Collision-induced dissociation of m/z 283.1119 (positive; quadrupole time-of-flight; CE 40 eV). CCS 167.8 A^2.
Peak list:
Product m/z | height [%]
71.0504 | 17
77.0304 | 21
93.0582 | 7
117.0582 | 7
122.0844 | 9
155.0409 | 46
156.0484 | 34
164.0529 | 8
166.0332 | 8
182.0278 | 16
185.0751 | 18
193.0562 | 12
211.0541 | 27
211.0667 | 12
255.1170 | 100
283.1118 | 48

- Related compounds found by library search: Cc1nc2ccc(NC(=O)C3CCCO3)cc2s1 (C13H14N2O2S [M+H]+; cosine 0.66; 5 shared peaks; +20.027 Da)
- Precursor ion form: [M+H]+
- Which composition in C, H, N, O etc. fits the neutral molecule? C13H18N2O3S
- Interpreted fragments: 255.1170 C12H19N2O2S+, 156.0484 C7H10NOS+, 155.0409 C7H9NOS+
- Losses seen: CO (carbon monoxide) to 255.1170
- Compound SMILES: CN=S(C)(=O)c1cccc(NC(=O)C2CCCO2)c1
